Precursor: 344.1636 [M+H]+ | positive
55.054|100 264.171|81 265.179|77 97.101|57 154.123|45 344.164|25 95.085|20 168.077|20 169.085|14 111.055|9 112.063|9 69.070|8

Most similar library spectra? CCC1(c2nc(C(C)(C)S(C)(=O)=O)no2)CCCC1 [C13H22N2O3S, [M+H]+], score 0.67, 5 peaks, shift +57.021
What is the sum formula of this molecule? C15H25N3O4S
SMILES: CN(CC1CCCCC1)C(=O)c1nnc(C(C)(C)S(C)(=O)=O)o1
Which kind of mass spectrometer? Orbitrap ID-X
CE: NCE 20/30/60 merged
